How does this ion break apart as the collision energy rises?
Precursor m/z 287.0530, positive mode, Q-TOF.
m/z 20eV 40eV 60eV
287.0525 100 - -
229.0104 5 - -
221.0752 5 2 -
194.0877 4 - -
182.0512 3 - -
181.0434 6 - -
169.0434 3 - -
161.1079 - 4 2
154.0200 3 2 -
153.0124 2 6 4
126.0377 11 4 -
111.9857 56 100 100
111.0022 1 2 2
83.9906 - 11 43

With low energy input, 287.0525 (C11H15N2O3S2+) is the prominent product ion; with high energy input, 111.9857 (C4H2NOS+) is.
Adduct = [M+H]+
Formula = C11H14N2O3S2
Smiles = C=CCN(C(=O)c1cscn1)C1CCS(=O)(=O)C1
Name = N-(1,1-dioxo-1lambda6-thiolan-3-yl)-N-(prop-2-en-1-yl)-1,3-thiazole-4-carboxamide
